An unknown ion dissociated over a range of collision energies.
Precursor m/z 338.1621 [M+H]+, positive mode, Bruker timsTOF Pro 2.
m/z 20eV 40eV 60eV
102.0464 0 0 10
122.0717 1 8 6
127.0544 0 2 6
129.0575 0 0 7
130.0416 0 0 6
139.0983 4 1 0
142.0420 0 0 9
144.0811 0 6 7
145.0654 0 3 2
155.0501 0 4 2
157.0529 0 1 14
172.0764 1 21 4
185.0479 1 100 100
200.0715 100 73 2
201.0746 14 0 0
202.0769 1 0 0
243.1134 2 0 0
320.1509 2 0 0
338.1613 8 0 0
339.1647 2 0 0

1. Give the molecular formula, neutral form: C18H19N5O2
2. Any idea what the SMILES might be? COc1ccccc1-c1c[nH]cc1C(=O)NCCNc1ncccn1
3. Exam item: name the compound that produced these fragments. 4-(2-methoxyphenyl)-N-{2-[(pyrimidin-2-yl)amino]ethyl}-1H-pyrrole-3-carboxamide
